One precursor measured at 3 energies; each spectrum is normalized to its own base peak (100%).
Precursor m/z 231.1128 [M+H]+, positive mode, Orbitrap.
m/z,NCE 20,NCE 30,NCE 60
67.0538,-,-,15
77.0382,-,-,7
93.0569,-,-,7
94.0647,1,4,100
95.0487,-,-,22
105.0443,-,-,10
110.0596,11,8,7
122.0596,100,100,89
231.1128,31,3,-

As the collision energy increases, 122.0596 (C7H8NO+) gives way to 94.0647 (C6H8N+) as the dominant ion.
Q: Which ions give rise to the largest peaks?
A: 122.0596 C7H8NO+, 110.0596 C6H8NO+, 95.0487 C6H7O+, 94.0647 C6H8N+, 67.0538 C5H7+
Q: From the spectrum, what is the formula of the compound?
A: C13H14N2O2
Q: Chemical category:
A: Benzenoids > Benzene and substituted derivatives > Diphenylmethanes
Q: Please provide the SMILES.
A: Nc1ccc(O)c(Cc2cc(N)ccc2O)c1
Q: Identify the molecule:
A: 2,2'-Methylenebis(4-aminophenol)
